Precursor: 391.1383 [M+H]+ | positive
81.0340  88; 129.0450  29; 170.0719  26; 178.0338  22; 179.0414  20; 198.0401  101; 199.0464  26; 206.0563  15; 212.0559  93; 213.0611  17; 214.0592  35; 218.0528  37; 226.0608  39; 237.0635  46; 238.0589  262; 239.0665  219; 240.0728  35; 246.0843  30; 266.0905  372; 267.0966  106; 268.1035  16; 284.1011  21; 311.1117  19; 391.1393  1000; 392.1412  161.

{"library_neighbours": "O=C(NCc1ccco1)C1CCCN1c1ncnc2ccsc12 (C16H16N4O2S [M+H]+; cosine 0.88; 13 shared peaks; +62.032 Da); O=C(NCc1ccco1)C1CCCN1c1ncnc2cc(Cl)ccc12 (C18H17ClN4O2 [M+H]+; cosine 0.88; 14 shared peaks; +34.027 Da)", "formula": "C19H17F3N4O2", "fragments": "266.0905 C13H11F3N3+; 238.0589 C11H7F3N3+; 237.0635 C12H8F3N2+; 218.0528 C11H6F2N3+; 214.0592 C9H7F3N3+; 198.0401 C9H5F3N2+; 81.0340 C5H5O+", "rdbe": "12", "name": "N-[(furan-2-yl)methyl]-1-[2-(trifluoromethyl)quinazolin-4-yl]pyrrolidine-2-carboxamide", "smiles": "O=C(NCc1ccco1)C1CCCN1c1nc(C(F)(F)F)nc2ccccc12", "instrument": "Bruker timsTOF Pro 2", "collision_energy": "stepped 20/40/60 eV", "ccs": "185.7"}
